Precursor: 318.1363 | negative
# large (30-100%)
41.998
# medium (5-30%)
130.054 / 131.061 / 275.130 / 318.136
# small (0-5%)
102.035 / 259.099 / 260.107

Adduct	[M-H]-
Candidate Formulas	C18H17N5O (+0.8 ppm), C8H23F2N7S2 (+3.6 ppm), C8H23FN5O5P (+4.7 ppm), C13H17F4N5 (+4.9 ppm); 18 CHNOPSFCl formulas within 5 ppm
Formula	C18H17N5O
Fragments	275.130 C17H15N4-; 131.061 C8H7N2-; 130.054 C8H6N2-; 102.035 C7H4N-; 41.998 CNO-
Smiles	Cc1nc2ccccc2n1Cc1nc2ccccc2n1CC(N)=O
Instrument	Orbitrap ID-X, MSn scans merged into one pseudo-MS2
Collision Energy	merged NCE 20/30/40/60
